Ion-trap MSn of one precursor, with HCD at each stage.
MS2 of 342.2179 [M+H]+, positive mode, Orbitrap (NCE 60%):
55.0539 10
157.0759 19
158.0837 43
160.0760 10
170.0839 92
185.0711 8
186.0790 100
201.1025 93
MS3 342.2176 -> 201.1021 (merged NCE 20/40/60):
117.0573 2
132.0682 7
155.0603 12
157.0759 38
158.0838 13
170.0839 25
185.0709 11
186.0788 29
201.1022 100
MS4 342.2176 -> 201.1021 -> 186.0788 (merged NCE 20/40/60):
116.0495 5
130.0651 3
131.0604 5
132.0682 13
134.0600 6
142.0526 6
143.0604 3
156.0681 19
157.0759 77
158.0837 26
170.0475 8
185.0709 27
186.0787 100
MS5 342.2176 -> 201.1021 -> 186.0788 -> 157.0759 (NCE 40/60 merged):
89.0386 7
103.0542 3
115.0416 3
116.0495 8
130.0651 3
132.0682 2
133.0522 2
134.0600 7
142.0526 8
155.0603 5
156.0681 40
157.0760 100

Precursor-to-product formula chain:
C20H28N3O2+ -(C8H15NO)-> C12H13N2O+ -(CH3)-> C11H10N2O+ -(CHO)-> C10H9N2+
What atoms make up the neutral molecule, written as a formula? C20H27N3O2
SMILES: COc1ccc(C(NC(=O)C2CCCCCC2)c2nccn2C)cc1
